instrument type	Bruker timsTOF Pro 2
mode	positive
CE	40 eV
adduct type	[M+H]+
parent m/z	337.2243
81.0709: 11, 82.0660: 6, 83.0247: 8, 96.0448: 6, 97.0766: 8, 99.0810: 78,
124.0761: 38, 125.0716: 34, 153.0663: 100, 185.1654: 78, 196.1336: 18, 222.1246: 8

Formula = C17H28N4O3
Smiles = c1(CCCC(=O)N2CCN(CC3CCOCC3)CC2)nc(C)no1
Name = 4-(3-methyl-1,2,4-oxadiazol-5-yl)-1-{4-[(oxan-4-yl)methyl]piperazin-1-yl}butan-1-one
